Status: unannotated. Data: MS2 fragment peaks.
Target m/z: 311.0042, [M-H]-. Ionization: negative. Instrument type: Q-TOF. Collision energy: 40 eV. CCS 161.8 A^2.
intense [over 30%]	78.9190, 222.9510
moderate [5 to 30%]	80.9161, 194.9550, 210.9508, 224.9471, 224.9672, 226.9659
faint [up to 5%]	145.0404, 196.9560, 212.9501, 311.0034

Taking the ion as [M-H]-, the neutral mass is 311.0042 + 1.0073 = 312.0115 Da.
The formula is C12H13BrN2O3 (+1.7 ppm, RDBE 7).
Consistent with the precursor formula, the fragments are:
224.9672 C8H6BrN2O-, loss of C4H6O2
222.9510 C8H4BrN2O-, loss of C4H8O2
210.9508 C7H4BrN2O-, loss of C5H8O2
194.9550 C7H4BrN2-, loss of C5H8O3
78.9190 Br-, loss of C12H12N2O3; bromide
Structure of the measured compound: 7-bromo-4-(2-ethoxyacetyl)-1,2,3,4-tetrahydroquinoxalin-2-one, C12H13BrN2O3, CCOCC(=O)N1CC(=O)Nc2cc(Br)ccc21.
